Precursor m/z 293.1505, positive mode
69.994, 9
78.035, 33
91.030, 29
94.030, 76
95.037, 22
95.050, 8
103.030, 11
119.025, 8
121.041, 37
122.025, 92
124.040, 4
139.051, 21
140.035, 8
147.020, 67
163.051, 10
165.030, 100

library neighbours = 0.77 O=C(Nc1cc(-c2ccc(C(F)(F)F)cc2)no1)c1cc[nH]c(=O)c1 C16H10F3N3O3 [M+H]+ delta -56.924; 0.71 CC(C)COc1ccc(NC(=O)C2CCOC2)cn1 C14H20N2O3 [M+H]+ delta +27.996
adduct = [M+H]+
neutral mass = 292.1423
candidate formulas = C8H20N8O2S (+0.8 ppm), C16H16N6 (-1.4 ppm), C15H20N2O4 (+3.1 ppm), C13H22F2N2OS (+3.9 ppm), C15H21ClN4 (-7.7 ppm); 24 CHNOPSFCl formulas within 10 ppm
formula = C15H20N2O4
fragments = 147.020 C7H3N2O2+, 122.025 C6H4NO2+, 121.041 C6H5N2O+, 94.030 C5H4NO+, 78.035 C5H4N+
groups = carboxylic acid; amide; pyridine
smiles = CC(C)Oc1ccc(C(=O)NC2CCCC2C(=O)O)cn1
instrument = Bruker timsTOF Pro 2
collision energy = 60 eV
ccs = 175.2
